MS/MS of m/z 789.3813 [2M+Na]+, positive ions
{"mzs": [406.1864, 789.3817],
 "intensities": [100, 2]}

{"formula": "C20H25N5O3", "rdbe": "11", "instrument": "Bruker timsTOF Pro 2", "collision_energy": "20 eV", "ccs": "271.9"}
